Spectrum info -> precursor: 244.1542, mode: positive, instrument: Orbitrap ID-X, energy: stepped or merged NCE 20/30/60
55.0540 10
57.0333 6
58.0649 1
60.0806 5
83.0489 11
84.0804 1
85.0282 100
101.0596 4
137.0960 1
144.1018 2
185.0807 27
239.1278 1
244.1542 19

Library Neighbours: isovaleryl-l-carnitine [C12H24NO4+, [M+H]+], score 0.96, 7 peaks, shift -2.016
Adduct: [M]+
Formula: C12H22NO4+
Precursor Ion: C12H22NO4+
Fragments: 185.0807 C9H13O4+; 85.0282 C4H5O2+; 83.0489 C5H7O+
Smiles: CC=C(C)C(=O)OC(CC(=O)O)C[N+](C)(C)C
Name: Tigloyl-L-carnitine (chloride)
